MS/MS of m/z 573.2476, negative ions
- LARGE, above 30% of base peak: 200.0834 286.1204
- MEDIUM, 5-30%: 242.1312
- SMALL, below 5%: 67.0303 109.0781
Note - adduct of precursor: [2M-H]-. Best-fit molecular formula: C15H17N3O3. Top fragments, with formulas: 286.1204 C15H16N3O3-; 242.1312 C14H16N3O-; 200.0834 C11H10N3O-. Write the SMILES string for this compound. Cc1ccc(NC(=O)c2cnn(C(C)C)c2)cc1C(=O)O. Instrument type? Bruker timsTOF Pro 2. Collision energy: 20/40/60 eV combined. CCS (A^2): 234.8.
